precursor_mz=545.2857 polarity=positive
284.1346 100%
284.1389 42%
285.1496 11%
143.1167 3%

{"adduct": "[2M+Na]+", "neutral_mass": "261.1477", "formula": "C14H19N3O2", "precursor_ion": "C28H38N6NaO4+", "fragments": "143.1167 C7H15N2O+", "groups": "amide, tertiary amine, nitrile, benzene ring", "smiles": "C(COc1ccccc1C#N)N(CC(N)=O)C(C)C", "instrument": "Bruker timsTOF Pro 2", "collision_energy": "40 eV"}
